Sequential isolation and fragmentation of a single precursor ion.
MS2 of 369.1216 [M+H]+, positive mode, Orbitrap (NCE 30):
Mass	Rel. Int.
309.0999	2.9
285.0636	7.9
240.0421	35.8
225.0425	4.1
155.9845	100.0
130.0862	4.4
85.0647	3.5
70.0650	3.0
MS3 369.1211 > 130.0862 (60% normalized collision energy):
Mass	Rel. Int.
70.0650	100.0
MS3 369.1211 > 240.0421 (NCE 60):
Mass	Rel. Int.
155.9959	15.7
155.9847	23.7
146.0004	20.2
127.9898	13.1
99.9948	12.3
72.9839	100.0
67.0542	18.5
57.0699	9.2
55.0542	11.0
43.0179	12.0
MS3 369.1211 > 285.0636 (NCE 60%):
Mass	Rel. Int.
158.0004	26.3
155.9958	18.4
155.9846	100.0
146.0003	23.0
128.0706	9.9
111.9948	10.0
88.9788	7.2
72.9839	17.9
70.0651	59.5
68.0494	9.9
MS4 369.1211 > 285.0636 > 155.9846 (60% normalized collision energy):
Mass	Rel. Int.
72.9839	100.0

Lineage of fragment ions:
C17H22ClN2O5+ -(C11H10ClNO3)-> C6H12NO2+
C17H22ClN2O5+ -(C6H11NO2)-> C11H11ClNO3+
C17H22ClN2O5+ -(C5H8O)-> C12H14ClN2O4+ -(C6H11NO2)-> C6H3ClNO2+
1. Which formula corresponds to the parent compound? C17H21ClN2O5
2. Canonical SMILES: COC(=O)C1CCCN1C(=O)c1cnc(OC2CCOCC2)c(Cl)c1
